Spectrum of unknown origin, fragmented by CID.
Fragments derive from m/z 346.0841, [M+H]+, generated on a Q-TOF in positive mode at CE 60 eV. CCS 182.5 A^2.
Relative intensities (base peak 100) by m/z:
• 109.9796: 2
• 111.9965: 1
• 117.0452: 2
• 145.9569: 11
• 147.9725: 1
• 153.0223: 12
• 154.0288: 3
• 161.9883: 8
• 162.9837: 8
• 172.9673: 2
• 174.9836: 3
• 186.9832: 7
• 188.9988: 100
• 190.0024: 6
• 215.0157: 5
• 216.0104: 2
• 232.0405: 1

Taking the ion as [M+H]+, the neutral mass is 346.0841 - 1.0073 = 345.0768 Da.
Within 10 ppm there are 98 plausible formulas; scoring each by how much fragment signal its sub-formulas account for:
C15H18F2NO2PS +1.2 ppm, 99%
C10H16N7O3PS -1.4 ppm, 100%
C11H16ClN7O2S -1.9 ppm, 98%
C13H17Cl2N5O2 +2.6 ppm, 98%
C12H17ClN5O3P +3.1 ppm, 98%
Tied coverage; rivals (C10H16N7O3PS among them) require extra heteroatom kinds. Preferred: C13H17Cl2N5O2, +2.6 ppm, RDBE 7.
Reading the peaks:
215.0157 C9H9Cl2N2+, loss of C4H9N3O2
188.9988 C7H7Cl2N2+, loss of C6H11N3O2
186.9832 C7H5Cl2N2+, loss of C6H13N3O2
162.9837 C5H5Cl2N2+, loss of C8H13N3O2
145.9569 C5H2Cl2N+, loss of C8H16N4O2
Candidate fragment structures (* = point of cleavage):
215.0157 *CCN(CC*)c1ncc(Cl)cc1Cl
162.9837 *N(*)c1ncc(Cl)cc1Cl
145.9569 *c1ncc(Cl)cc1Cl
These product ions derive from NC(=O)NCCC(=O)N1CCN(c2ncc(Cl)cc2Cl)CC1, molecular formula C13H17Cl2N5O2.
